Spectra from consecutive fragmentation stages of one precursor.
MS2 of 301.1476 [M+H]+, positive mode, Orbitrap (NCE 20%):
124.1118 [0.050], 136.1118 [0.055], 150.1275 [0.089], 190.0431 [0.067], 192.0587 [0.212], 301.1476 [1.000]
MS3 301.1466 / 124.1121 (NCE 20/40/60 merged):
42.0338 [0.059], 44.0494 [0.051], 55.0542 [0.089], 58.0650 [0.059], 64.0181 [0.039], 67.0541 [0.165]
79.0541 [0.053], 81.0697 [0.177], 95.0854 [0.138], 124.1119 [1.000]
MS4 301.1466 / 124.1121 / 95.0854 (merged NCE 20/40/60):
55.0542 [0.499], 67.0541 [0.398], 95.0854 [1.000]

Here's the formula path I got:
C16H21N4S+, minus C8H7N3S gives C8H14N+, minus CH3N gives C7H11+
{"formula": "C16H20N4S", "smiles": "c1nc(N2CC(N3CC4CCCC4C3)C2)c2ccsc2n1", "name": "3-{octahydrocyclopenta[c]pyrrol-2-yl}-1-{thieno[2,3-d]pyrimidin-4-yl}azetidine"}
